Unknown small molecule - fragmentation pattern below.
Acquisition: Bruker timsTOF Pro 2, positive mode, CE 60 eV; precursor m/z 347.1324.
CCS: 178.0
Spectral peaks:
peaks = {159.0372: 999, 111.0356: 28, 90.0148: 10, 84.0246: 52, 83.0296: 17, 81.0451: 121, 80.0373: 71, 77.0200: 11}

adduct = [M+H]+
formula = C17H16F2N4O2
smiles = Cn1nc(-c2nc(-c3cccc4c3OC(C)(C)C4)no2)cc1C(F)F
